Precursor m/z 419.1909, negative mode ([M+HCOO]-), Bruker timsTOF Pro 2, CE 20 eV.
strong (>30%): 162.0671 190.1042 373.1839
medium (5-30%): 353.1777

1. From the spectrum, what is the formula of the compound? C20H24F2N4O
2. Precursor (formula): C21H25F2N4O3-
3. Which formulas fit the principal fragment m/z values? 373.1839 C20H23F2N4O-, 353.1777 C20H22FN4O-, 190.1042 C12H13FN-, 162.0671 C8H8N3O-
4. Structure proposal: n12c(C)nnc1CCC(C(=O)NCC1(c3cccc(F)c3F)CCCC1)C2
